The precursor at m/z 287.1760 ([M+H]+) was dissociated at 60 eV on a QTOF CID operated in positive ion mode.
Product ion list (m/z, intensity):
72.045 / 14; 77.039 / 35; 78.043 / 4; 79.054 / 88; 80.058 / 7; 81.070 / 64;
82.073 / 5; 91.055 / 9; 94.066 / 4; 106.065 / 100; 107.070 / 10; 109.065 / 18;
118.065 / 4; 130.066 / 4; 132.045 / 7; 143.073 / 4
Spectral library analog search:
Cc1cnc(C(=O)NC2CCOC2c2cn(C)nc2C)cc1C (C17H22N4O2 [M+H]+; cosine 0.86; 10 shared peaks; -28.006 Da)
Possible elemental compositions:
C10H22N8S (-0.3 ppm), C17H22N2O2 (+2.1 ppm), C7H20F2N8O2 (+3.5 ppm), C10H19FN8O (+7.5 ppm); 16 CHNOPSFCl formulas within 10 ppm
So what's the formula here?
C17H22N2O2
Which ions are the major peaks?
109.065 C7H9O+; 106.065 C7H8N+; 81.070 C6H9+; 79.054 C6H7+; 77.039 C6H5+
Top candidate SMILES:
CN(C)C(=O)Cc1ccc(NC(=O)C2C3CCCC32)cc1
